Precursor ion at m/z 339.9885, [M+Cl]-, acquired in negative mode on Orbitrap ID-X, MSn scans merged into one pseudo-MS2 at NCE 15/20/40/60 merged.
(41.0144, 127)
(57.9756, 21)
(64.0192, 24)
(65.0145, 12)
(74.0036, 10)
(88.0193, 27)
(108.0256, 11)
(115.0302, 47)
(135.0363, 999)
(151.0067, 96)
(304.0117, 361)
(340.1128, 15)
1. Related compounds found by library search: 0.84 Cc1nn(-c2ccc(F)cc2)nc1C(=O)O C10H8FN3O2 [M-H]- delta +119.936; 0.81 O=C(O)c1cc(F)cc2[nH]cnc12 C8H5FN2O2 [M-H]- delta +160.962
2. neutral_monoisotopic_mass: 305.0190
3. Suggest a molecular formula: C14H9ClFN3S
4. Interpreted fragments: 304.0117 C14H8ClFN3S-
5. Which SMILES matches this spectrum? Fc1ccc(Nc2nnc(-c3ccc(Cl)cc3)s2)cc1
